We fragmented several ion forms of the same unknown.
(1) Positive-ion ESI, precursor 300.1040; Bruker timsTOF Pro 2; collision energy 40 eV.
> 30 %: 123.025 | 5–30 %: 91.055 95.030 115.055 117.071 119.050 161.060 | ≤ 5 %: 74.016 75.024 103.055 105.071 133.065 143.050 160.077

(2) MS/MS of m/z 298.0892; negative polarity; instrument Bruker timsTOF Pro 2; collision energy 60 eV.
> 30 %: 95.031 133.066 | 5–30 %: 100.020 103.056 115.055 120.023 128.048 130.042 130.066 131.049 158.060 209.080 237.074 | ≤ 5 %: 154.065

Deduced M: 299.0967 from 300.1040 as [M+H]+; 299.0965 from 298.0892 as [M-H]-.
{"formula": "C17H14FNO3", "fragments": "from the [M-H]- precursor, 133.066 C9H9O-; 131.049 C9H7O-; 130.042 C9H6O-; 115.055 C9H7-; 95.031 C6H4F-", "name": "2-(4-fluorobenzoyl)-1,2,3,4-tetrahydroisoquinoline-5-carboxylic acid", "smiles": "O=C(O)c1cccc2c1CCN(C(=O)c1ccc(F)cc1)C2"}
